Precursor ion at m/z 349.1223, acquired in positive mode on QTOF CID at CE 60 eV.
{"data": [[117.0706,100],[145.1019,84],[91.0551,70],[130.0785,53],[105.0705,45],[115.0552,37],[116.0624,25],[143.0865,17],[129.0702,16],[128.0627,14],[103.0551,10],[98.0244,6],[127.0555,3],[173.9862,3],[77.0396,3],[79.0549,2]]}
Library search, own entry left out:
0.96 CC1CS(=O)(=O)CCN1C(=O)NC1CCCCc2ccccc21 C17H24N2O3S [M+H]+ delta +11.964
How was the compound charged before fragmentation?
[M+H]+
Which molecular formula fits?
C17H20N2O4S
Q: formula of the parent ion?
C17H21N2O4S+
Major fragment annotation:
145.1019 C11H13+, 117.0706 C9H9+, 91.0551 C7H7+
Any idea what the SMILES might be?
N(C(=O)c1ccc(S(=O)(=O)NC)o1)C1CCCCc2ccccc21
